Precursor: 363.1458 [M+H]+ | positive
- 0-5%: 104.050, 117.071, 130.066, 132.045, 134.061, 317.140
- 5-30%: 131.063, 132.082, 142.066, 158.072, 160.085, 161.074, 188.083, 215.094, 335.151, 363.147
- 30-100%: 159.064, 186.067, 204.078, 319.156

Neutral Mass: 362.1379
Formula: C20H18N4O3
Fragments: 335.151 C19H19N4O2+, 319.156 C19H19N4O+, 215.094 C11H11N4O+, 188.083 C10H10N3O+, 186.067 C10H8N3O+, 158.072 C9H8N3+, 142.066 C10H8N+, 132.082 C9H10N+
Rdbe: 14
Smiles: n1cnn(-c2ccc(C(=O)N3Cc4ccccc4CC3C(=O)O)c(C)c2)c1
Instrument: Bruker timsTOF Pro 2
Collision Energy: 40 eV
Ccs: 198.4
